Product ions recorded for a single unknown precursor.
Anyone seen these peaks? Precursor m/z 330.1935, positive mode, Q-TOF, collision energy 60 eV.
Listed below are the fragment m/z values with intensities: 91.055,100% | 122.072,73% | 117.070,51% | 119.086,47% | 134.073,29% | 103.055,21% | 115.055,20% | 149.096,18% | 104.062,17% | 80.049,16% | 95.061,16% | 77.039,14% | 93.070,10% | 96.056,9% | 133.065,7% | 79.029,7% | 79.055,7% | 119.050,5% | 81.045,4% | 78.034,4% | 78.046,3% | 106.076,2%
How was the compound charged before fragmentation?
[M+H]+
Formula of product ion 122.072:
C6H8N3+
Which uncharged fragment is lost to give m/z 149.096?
C7H11N5O
Which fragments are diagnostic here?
91.055 = benzyl/tropylium, 77.039 = phenyl
Anyone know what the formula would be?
C17H23N5O2
Can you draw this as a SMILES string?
COc1ccc(C)cc1C(C)NC(=O)NCCNc1ncccn1
So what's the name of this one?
3-[1-(2-methoxy-5-methylphenyl)ethyl]-1-{2-[(pyrimidin-2-yl)amino]ethyl}urea
